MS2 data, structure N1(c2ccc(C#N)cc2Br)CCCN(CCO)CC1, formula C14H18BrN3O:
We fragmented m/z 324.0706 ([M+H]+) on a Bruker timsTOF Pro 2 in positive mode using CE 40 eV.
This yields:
Tall [above 30% of base peak]: 222.987 [C9H8BrN2+]	208.972 [C8H6BrN2+]	102.092 [C5H12NO+]	237.002 [C10H10BrN2+]	144.069 [C9H8N2+]
Medium [5-30%]: 143.061 [C9H7N2+]	88.076 [C4H10NO+]	74.061 [C3H8NO+]	130.053 [C8H6N2+]	100.076 [C5H10NO+]	129.045 [C8H5N2+]	157.076 [C10H9N2+]
Short [below 5%]: 324.071 [C14H19BrN3O+]	117.059
